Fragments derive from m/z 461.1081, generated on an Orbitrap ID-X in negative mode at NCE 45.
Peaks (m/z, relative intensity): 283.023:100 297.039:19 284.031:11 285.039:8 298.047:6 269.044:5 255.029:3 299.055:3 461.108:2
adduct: [M-H]-
formula: C22H22O11
smiles: COc1c(OC2OC(CO)C(O)C(O)C2O)cc2oc(-c3ccc(O)cc3)cc(=O)c2c1O
name: Homoplantaginin
